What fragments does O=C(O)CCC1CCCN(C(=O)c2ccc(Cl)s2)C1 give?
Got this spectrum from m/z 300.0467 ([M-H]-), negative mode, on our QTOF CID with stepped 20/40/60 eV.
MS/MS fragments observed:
abundant (> 30 %):
116.958 [C4H2ClS-], 300.047 [C13H15ClNO3S-]
less abundant (5–30 %):
80.980 [C4HS-], 204.104, 220.079 [C12H14NOS-], 264.070 [C13H14NO3S-]
low abundance (≤ 5 %):
135.986 [C6H2NOS-], 138.093 [C8H12NO-], 156.103 [C8H14NO2-], 182.082 [C9H12NO3-], 256.056 [C12H15ClNOS-]
Ion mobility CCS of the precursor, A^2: 178.4
